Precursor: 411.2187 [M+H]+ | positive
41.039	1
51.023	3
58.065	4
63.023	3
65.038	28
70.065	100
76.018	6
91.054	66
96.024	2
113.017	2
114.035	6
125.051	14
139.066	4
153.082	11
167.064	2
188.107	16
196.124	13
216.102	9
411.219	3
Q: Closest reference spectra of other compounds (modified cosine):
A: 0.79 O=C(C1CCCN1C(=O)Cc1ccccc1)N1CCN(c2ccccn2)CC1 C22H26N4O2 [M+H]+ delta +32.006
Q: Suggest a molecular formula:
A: C23H27FN4O2
Q: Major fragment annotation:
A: 216.102 C13H14NO2+; 196.124 C10H15FN3+; 188.107 C12H14NO+; 153.082 C8H10FN2+; 125.051 C6H6FN2+; 91.054 C7H7+; 70.065 C4H8N+; 65.038 C5H5+
Q: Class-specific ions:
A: 91.054 = benzyl/tropylium; 70.065 = pyrrolinium (proline/pyrrolidine immonium)
Q: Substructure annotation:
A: amide, benzene ring, pyridine, pyrrolidine, aryl fluoride
Q: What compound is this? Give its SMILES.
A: O=C(C1CCCN1C(=O)Cc1ccccc1)N1CCCN(c2ncccc2F)CC1
Q: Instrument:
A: Orbitrap ID-X, MSn scans merged into one pseudo-MS2
Q: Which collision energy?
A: stepped or merged NCE 20/30/40/60
